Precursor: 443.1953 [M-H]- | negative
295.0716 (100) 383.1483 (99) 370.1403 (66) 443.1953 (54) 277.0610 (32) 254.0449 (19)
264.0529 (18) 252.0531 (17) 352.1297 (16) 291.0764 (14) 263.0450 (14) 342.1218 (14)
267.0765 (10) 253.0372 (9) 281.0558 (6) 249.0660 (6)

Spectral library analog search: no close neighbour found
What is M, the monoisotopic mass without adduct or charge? 444.2009
Formula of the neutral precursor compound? C22H28N4O6
Assign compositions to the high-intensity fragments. 370.1403 C19H20N3O5-; 295.0716 C16H11N2O4-; 277.0610 C16H9N2O3-
Any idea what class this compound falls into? Anthracenes / Anthraquinones
Proposed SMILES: c1cc(NCCNCCO)c2c(c1NCCNCCO)C(=O)c1c(O)ccc(O)c1C2=O
Assigned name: mitoxantrone
MS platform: Orbitrap ID-X, MSn scans merged into one pseudo-MS2
Energy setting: merged NCE 20/30/40/60
